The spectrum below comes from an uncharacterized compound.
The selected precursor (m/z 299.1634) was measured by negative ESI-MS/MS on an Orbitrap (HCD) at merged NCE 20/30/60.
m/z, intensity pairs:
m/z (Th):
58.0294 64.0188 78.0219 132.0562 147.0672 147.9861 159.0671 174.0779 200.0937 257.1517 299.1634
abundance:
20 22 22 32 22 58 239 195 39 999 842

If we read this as [M-H]-, the neutral should be 299.1634 + 1.0073 = 300.1707 Da.
Q: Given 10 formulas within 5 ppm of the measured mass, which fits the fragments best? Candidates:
C12H21FN6O2 -1.1 ppm, 68%
C17H23F3O +1.9 ppm, 61%
C15H20N6O +2.7 ppm, 96%
C13H25N4O2P -2.8 ppm, 7%
Top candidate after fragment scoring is C15H20N6O at +2.7 ppm with RDBE 9.
With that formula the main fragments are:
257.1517 C13H17N6-, loss of ketene (C2H2O)
200.0937 C10H10N5-, loss of C5H9NO
174.0779 C8H8N5-, loss of C7H11NO
159.0671 C8H7N4-, loss of C7H12N2O
The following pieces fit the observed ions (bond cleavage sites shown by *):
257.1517 *N1CCC(Nc2ccc3nnc(C4CC4)n3n2)CC1
174.0779 *Nc1ccc2nnc(C3CC3)n2n1
159.0671 *c1ccc2nnc(C3CC3)n2n1
Everything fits CC(=O)N1CCC(Nc2ccc3nnc(C4CC4)n3n2)CC1, a C15H20N6O molecule.
